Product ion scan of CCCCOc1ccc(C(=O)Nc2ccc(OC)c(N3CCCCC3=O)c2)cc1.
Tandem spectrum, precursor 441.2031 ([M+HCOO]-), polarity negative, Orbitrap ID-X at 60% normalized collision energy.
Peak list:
-----
• 44.998	100
• 225.043	26
• 231.077	46 = C12H11N2O3-
• 295.109	20 = C17H15N2O3-
• 323.103	62 = C18H15N2O4-
• 380.174	63 = C22H24N2O4-
-----
